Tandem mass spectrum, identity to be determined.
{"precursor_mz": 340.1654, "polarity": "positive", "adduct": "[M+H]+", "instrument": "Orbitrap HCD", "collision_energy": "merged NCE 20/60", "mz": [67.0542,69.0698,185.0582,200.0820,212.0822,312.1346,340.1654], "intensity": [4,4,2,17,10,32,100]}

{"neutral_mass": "339.1583", "precursor_ion": "C19H22N3O3+", "fragments": "312.1346 C17H18N3O3+; 212.0822 C12H10N3O+; 200.0820 C11H10N3O+", "neutral_losses": "C2H4 (ethylene) to 312.1346", "formula": "C19H21N3O3", "rdbe": "11", "groups": "ester; methoxy; nitrile; benzene ring; pyridine; piperidine", "smiles": "CCOC(=O)C1CCN(c2c(C#N)cnc3cc(OC)ccc23)CC1"}
